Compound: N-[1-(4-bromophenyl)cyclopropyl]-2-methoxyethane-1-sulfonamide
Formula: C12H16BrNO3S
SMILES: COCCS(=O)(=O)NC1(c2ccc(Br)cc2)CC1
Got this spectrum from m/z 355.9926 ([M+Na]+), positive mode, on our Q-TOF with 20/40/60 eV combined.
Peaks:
Strong: m/z 115.056, 116.063 [C9H8+], 212.997 [C10H6NaO2S+], 355.993 [C12H16BrNNaO3S+]
Medium: m/z 90.048, 91.055, 130.067, 210.979, 212.990
Weak: m/z 113.023, 212.987, 241.026
Collision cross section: 173.0
